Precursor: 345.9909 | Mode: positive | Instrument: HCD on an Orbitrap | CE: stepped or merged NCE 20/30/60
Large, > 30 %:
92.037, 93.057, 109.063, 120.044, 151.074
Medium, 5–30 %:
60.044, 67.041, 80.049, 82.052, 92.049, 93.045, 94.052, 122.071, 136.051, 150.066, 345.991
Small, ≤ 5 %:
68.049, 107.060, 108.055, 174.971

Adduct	[M+H]+
Precursor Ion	C13H11Cl3N3O2+
Fragments	151.074 C7H9N3O+, 109.063 C5H7N3+, 92.037 C5H4N2+
Formula	C13H10Cl3N3O2
Rdbe	9
Class	Benzenoids > Phenol ethers
Groups	amide, benzene ring, aryl chloride
Smiles	O=C(COc1c(Cl)cc(Cl)cc1Cl)NN=Cc1ccc[nH]1
